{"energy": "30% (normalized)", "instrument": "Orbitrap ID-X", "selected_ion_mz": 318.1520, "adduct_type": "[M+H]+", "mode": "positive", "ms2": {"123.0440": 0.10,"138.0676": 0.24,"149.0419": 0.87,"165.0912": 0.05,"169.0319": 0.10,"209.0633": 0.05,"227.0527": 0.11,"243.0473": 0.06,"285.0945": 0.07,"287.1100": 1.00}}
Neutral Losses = CH5N (methylamine) to 287.1100
Formula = C18H23NO2S
Groups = methoxy; secondary amine; benzene ring
Name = N-(2-{2-[(3,4-dimethoxyphenyl)sulfanyl]phenyl}-1-methylethyl)-N-methylamine
Smiles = c1c(Sc2ccccc2CC(C)NC)ccc(OC)c1OC
